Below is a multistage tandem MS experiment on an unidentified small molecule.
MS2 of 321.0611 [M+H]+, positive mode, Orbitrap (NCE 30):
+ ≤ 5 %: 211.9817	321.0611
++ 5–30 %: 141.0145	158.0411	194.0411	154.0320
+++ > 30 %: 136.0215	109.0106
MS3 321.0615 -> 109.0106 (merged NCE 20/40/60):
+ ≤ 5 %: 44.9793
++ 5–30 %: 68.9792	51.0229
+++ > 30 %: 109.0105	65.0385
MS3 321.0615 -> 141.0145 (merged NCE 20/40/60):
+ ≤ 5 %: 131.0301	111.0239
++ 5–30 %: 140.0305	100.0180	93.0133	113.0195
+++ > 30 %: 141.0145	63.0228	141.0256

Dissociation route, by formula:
C14H11F2N4OS+ -(C7H8N4S)-> C7H3F2O+
1. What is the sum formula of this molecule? C14H10F2N4OS
2. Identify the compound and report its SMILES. O=C(NCc1cn(-c2ccsc2)nn1)c1c(F)cccc1F
